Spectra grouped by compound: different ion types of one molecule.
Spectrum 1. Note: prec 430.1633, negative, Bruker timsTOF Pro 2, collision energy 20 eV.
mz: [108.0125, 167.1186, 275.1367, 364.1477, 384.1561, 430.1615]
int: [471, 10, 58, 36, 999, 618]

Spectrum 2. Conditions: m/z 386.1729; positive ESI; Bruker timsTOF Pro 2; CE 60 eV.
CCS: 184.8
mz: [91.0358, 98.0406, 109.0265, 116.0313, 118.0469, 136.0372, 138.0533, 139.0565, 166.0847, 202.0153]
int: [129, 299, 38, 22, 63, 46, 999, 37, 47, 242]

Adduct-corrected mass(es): 385.1651 from 430.1633 as [M+HCOO]-; 385.1656 from 386.1729 as [M+H]+.
1. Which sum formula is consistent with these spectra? C15H26F3N3O3S
2. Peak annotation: from the [M+HCOO]- precursor, 384.1561 C15H25F3N3O3S-, 108.0125 C2H6NO2S-
3. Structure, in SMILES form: CN(C)S(=O)(=O)C1CN(C(=O)NC2CCCCCC2)CC1C(F)(F)F
